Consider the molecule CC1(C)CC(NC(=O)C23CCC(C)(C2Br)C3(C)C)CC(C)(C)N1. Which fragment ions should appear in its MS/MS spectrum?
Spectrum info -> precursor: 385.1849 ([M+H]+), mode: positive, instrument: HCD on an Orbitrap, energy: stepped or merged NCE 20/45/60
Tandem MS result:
57.0698	0.04 C4H9+
58.0651	0.33 C3H8N+
81.0698	0.16 C6H9+
93.0698	0.03 C7H9+
121.1011	0.14 C9H13+
123.1167	0.28 C9H15+
149.0961	0.12 C10H13O+
150.1038	0.05 C10H14O+
201.0274	0.04 C9H14Br+
229.0224	0.19 C10H14BrO+
246.0490	0.04 C10H17BrNO+
312.0958	0.22 C15H23BrNO+
368.1580	0.04 C19H31BrNO+
385.1844	1.00 C19H34BrN2O+
